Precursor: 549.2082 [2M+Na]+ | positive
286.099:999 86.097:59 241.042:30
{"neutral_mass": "263.1092", "formula": "C13H17N3OS", "groups": "amide; tertiary amine; pyridine; thiophene", "smiles": "CCC(C(=O)Nc1nccc2sccc12)N(C)C", "instrument": "Bruker timsTOF Pro 2", "collision_energy": "20/40/60 eV combined", "ccs": "239.6"}
